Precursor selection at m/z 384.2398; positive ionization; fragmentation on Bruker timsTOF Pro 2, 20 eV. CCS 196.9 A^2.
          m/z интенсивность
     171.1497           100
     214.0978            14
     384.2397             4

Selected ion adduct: [M+H]+
Formulas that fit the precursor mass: C21H29N5O2 (+1.0 ppm), C15H35Cl2N7 (-1.5 ppm), C13H33N7O4S (+2.7 ppm), C16H29F4N5O (+4.4 ppm); 34 CHNOPSFCl formulas within 10 ppm
Which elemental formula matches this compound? C21H29N5O2
Q: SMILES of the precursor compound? c1cccc(-n2ncc(NC(=O)N3CCN(CC)C4(CCOC4)C3)c2CC)c1
